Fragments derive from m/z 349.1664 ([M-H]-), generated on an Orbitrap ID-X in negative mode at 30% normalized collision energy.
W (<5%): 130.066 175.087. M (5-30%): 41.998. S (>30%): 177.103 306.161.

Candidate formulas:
C12H26N6O4S (+0.1 ppm), C10H20F2N10O2 (-0.6 ppm), C20H22N4O2 (-1.7 ppm), C15H22F4N4O (+2.0 ppm), C11H24FN8O2P (-2.0 ppm); 24 CHNOPSFCl formulas within 5 ppm
What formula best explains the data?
C20H22N4O2
For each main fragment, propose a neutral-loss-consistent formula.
306.161 C19H20N3O-; 177.103 C10H13N2O-; 41.998 CNO-
What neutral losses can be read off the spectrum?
CHNO (isocyanic acid) to 306.161
Groups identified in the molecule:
amide, urea, benzene ring, indole
Can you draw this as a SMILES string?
CC(NC(=O)C(Cc1c[nH]c2ccccc12)NC(N)=O)c1ccccc1
